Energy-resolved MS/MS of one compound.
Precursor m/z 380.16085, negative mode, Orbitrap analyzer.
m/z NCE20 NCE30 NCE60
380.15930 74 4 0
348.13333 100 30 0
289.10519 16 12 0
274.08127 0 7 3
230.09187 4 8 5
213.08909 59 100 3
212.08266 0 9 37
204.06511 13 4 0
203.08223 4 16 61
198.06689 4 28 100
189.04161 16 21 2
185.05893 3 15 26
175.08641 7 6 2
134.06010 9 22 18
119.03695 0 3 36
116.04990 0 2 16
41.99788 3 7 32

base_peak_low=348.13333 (C20H18N3O3-); base_peak_high=198.06689 (C11H8N3O-)
ADDUCT: [M-H]-
FRAGMENTS: 348.13333 C20H18N3O3-; 289.10519 C14H15N3O4-; 212.08266 C12H10N3O-; 204.06511 C11H10NO3-; 203.08223 C11H11N2O2-; 198.06689 C11H8N3O-; 189.04161 C10H7NO3-; 185.05893 C10H7N3O-
FORMULA: C21H23N3O4
SMILES: COC(=O)C(Cc1ccccc1)NC(=O)c1cc(C(C)C)nc2onc(C)c12
NAME: EiM08-20111
